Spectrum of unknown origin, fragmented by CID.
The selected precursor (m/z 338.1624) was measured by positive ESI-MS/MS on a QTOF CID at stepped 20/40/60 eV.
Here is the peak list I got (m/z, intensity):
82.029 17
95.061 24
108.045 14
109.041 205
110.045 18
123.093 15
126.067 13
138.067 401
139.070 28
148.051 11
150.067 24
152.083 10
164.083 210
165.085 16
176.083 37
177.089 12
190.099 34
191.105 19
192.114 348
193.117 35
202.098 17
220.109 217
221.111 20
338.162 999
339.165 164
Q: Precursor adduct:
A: [M+H]+
Q: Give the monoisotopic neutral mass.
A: 337.1539
Q: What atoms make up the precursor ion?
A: C18H20N5O2+
Q: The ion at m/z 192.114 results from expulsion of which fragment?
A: C8H6N2O
Q: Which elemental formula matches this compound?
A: C18H19N5O2
Q: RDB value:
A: 12
Q: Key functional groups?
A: methoxy, benzene ring, piperidine, pyrimidine
Q: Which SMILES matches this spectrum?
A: COc1ccnc(N2CCC(c3nc(-c4ccccc4)no3)CC2)n1
